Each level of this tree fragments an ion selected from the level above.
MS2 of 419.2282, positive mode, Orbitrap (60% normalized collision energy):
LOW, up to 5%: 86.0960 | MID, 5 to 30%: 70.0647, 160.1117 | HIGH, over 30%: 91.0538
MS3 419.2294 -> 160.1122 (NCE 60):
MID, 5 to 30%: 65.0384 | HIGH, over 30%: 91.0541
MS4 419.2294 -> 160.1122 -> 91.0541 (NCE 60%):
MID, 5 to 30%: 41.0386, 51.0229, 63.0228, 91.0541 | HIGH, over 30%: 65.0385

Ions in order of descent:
C21H31N4O5+ -(C10H17N3O5)-> C11H14N+ -(C4H7N)-> C7H7+
Adduct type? [M+H]+
Write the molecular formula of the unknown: C21H30N4O5
Structure, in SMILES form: CC(C)CC(NC(=O)C1CCCN1C(=O)OCc1ccccc1)C(=O)NCC(N)=O
Give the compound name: Z-Pro-leu-gly-NH2
